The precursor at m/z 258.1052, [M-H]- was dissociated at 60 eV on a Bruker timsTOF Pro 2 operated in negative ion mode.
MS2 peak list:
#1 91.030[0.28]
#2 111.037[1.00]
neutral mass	259.1121
formula	C14H14FN3O
rdbe	9
groups	urea, benzene ring, pyridine, aryl fluoride
smiles	CC(NC(=O)Nc1ccncc1F)c1ccccc1
